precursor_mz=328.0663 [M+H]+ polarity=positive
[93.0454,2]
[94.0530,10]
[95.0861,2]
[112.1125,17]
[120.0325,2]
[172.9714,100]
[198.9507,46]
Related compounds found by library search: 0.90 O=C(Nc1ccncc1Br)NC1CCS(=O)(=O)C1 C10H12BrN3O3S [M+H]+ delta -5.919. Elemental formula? C13H18BrN3O2. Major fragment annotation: 198.9507 C6H4BrN2O+; 172.9714 C5H6BrN2+; 112.1125 C7H14N+; 94.0530 C5H6N2+. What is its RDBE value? 6. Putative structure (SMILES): c1(NC(=O)N(CC(C)(C)O)C2CC2)ccncc1Br. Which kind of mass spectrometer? Bruker timsTOF Pro 2. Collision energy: 40 eV. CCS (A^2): 166.9.
